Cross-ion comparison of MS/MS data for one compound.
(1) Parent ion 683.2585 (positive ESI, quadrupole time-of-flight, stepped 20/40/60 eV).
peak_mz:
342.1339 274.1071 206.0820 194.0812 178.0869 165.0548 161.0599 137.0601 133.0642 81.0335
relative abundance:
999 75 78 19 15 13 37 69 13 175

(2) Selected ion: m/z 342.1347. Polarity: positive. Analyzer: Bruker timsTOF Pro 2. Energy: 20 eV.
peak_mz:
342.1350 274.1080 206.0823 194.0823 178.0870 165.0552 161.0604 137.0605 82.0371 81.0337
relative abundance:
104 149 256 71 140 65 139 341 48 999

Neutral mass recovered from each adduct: 341.1256 from 683.2585 as [2M+H]+; 341.1274 from 342.1347 as [M+H]+.
Best-fit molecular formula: C19H19NO5
Dominant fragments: from the [M+H]+ precursor, 274.1080 C15H16NO4+; 206.0823 C11H12NO3+; 178.0870 C10H12NO2+; 137.0605 C8H9O2+; 81.0337 C5H5O+
Proposed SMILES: c1cc(OCC(=O)N(Cc2ccco2)Cc2ccco2)ccc1OC
Identify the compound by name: N,N-bis[(furan-2-yl)methyl]-2-(4-methoxyphenoxy)acetamide
